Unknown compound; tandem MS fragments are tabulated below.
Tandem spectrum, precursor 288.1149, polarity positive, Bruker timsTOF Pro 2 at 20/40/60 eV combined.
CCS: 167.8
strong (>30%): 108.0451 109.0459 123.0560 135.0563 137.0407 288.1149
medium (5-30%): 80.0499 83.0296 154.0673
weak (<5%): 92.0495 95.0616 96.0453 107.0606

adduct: [M+H]+
neutral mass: 287.1070
fragments: 154.0673 C8H9FNO+; 137.0407 C8H6FO+; 109.0459 C7H6F+; 107.0606 C6H7N2+
diagnostic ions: 109.0459 = fluorobenzyl
formula: C15H14FN3O2
rdbe: 10
smiles: Cc1ccc(F)c(C(=O)N2CCc3nc[nH]c(=O)c3C2)c1
